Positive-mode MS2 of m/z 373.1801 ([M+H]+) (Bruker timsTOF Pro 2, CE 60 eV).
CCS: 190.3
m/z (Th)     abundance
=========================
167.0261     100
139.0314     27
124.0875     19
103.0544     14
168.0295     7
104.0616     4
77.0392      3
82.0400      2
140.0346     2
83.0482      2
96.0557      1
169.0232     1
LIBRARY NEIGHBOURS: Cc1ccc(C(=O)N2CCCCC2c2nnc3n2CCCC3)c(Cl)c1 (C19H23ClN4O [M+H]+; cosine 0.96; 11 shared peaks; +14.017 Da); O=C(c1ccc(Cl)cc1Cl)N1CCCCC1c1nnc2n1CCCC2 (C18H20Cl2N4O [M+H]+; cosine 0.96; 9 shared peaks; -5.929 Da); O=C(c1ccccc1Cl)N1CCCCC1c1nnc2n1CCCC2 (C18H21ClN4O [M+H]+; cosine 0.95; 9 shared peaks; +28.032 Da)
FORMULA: C20H25ClN4O
SMILES: Cc1cc(Cl)c(C(=O)N2CCCCC2c2nnc3n2CCCC3)cc1C
